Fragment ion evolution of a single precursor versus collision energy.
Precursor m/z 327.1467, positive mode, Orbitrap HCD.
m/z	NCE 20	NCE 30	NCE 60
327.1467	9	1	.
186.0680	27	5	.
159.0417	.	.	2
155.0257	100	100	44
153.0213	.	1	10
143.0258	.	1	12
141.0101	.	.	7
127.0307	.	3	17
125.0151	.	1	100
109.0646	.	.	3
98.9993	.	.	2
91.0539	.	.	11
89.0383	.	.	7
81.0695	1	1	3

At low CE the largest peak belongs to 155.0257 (C8H8ClO+); by high CE, 125.0151 (C7H6Cl+) is largest.
- Which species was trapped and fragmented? [M+H]+
- Assign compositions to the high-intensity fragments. 186.0680 C9H13ClNO+; 155.0257 C8H8ClO+; 143.0258 C7H8ClO+; 127.0307 C7H8Cl+; 125.0151 C7H6Cl+; 91.0539 C7H7+
- Top-ranked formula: C16H23ClN2O3
- Identify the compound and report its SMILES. COc1ccc(Cl)cc1CN(C)C(=O)NC1CCCOCC1
